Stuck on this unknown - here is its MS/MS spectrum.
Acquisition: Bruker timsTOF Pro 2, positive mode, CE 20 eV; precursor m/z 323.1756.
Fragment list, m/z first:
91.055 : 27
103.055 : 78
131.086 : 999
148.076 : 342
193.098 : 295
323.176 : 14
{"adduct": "[M+H]+", "neutral_mass": "322.1681", "precursor_ion": "C20H23N2O2+", "formula": "C20H22N2O2", "rdbe": "11", "groups": "amide, aniline nitrogen, benzene ring", "smiles": "O=C(CN1CCOc2ccccc21)NC1(c2ccccc2)CCC1"}
